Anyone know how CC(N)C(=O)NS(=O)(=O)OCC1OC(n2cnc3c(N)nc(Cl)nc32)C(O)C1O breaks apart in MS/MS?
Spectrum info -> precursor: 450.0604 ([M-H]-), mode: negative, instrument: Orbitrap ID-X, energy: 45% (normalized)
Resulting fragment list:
{"productMz": [77.9649,95.9754,96.9595,167.0122,168.0073], "relInt": [16,9,3,100,14]}
